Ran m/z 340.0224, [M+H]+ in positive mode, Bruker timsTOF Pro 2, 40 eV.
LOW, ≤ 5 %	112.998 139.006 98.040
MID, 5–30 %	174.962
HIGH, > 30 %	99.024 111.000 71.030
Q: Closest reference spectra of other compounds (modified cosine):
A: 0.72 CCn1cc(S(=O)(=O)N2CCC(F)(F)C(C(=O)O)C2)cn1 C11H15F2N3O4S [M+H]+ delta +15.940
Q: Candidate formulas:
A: C9H7ClN9O2P (+0.7 ppm), C12H12ClF2NO4S (+2.2 ppm), C7H15ClFN3O5S2 (+7.5 ppm); 114 CHNOPSFCl formulas within 10 ppm
Q: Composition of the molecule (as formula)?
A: C12H12ClF2NO4S
Q: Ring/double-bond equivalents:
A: 6
Q: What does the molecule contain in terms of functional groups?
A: carboxylic acid, sulfonamide, benzene ring, piperidine, aryl chloride
Q: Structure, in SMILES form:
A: O=C(O)C1CN(S(=O)(=O)c2cccc(Cl)c2)CCC1(F)F
Q: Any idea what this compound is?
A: 1-(3-chlorobenzenesulfonyl)-4,4-difluoropiperidine-3-carboxylic acid
